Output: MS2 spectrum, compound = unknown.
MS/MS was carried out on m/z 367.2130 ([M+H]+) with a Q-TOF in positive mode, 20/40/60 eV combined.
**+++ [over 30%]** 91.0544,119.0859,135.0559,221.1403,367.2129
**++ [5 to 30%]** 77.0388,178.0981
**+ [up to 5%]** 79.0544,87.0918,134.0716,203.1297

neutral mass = 366.2056
fragments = 221.1403 C11H17N4O+; 178.0981 C9H12N3O+; 135.0559 C7H7N2O+; 134.0716 C7H8N3+; 119.0859 C9H11+; 87.0918 C4H11N2+; 77.0388 C6H5+
diagnostic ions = 77.0388 = phenyl
formula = C21H26N4O2
rdbe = 11
smiles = CC(C)(C(=O)N1CCN(C(=O)c2cc(C3CC3)[nH]n2)CC1)c1ccccc1
